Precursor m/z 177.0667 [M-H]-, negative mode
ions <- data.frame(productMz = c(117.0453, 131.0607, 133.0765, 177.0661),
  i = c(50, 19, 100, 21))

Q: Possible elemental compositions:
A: C9H10N2O2 (-1.4 ppm), C4H11ClN6 (+3.4 ppm)
Q: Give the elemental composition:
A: C9H10N2O2
Q: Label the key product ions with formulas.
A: 133.0765 C8H9N2-, 131.0607 C8H7N2-, 117.0453 C7H5N2-
Q: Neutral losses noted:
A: CO2 (carbon dioxide) to 133.0765, CH2O2 (formic acid (or H2O + CO)) to 131.0607
Q: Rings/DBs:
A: 6
Q: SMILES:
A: n1cncc2c1CCC(C(=O)O)C2
Q: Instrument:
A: Orbitrap ID-X
Q: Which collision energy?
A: 30% (normalized)
